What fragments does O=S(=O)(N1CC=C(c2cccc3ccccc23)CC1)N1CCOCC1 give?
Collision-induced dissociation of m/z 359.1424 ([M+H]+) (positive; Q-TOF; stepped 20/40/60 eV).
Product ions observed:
| ProductMz | intensity |
| ---: | ---: |
| 84.0443 | 100 |
| 86.0602 | 28 |
| 141.0706 | 13 |
| 152.0629 | 14 |
| 153.0694 | 14 |
| 165.0703 | 33 |
| 166.0768 | 23 |
| 167.0827 | 13 |
| 178.0779 | 46 |
| 179.0489 | 90 |
| 179.0849 | 32 |
| 181.1012 | 59 |
| 193.1008 | 99 |
| 206.0965 | 6 |
| 208.1127 | 49 |
| 359.1430 | 14 |
